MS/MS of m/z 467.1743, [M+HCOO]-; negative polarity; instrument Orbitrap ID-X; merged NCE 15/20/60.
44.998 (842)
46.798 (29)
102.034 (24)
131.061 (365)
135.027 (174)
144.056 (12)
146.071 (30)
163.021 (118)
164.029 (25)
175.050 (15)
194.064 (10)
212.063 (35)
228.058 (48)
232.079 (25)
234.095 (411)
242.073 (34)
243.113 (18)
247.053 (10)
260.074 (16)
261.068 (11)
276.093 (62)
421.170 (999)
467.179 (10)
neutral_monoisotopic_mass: 422.1776. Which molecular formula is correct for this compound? C23H26N4O2S. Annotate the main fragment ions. 234.095 C13H16NOS-, 135.027 C8H7S-, 131.061 C8H7N2-. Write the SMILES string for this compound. Cn1c(CNC(=O)C2CCc3sc(C(=O)N4CCCC4)cc3C2)nc2ccccc21.
